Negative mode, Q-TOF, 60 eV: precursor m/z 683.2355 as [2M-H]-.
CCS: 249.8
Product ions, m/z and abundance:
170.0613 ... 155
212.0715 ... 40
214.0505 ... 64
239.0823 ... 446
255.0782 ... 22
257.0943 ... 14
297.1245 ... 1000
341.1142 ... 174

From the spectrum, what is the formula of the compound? C18H18N2O5
Functional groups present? carboxylic acid, amide, benzene ring, pyridine, morpholine
Propose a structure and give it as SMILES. O=C(O)CC1COCCN1C(=O)c1ccc(Oc2cccnc2)cc1
